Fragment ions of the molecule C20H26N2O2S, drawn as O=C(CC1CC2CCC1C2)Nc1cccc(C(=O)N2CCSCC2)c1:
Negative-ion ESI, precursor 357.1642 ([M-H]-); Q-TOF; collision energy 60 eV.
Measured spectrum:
• 92.0514 ... 237 C6H6N-
• 118.0301 ... 22 C7H4NO-
• 134.0602 ... 330 C8H8NO-
• 135.0823 ... 34 C9H11O-
• 146.0479 ... 20 C8H6N2O-
• 152.1080 ... 219 C9H14NO-
• 161.0726 ... 999 C9H9N2O-
• 187.0501 ... 28 C10H7N2O2-
• 221.0744 ... 129 C11H13N2OS-
• 227.1297 ... 34 C15H17NO-
• 228.1382 ... 95 C15H18NO-
• 228.1453 ... 70
• 297.1603 ... 134 C18H21N2O2-
